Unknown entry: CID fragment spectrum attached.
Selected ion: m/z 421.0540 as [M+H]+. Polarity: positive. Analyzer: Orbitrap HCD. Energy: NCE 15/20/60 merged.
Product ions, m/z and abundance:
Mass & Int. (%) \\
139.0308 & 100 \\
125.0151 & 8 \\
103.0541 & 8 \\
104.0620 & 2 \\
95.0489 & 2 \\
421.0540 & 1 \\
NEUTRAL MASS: 420.0466
FRAGMENTS: 139.0308 C8H8Cl+; 125.0151 C7H6Cl+; 103.0541 C8H7+
FORMULA: C20H18Cl2N2O2S
RDBE: 12
GROUPS: tertiary amine; nitro; benzene ring; thiophene; aryl chloride
SMILES: Cc1cc(Cl)ccc1CN(Cc1ccc(Cl)cc1)Cc1ccc([N+](=O)[O-])s1
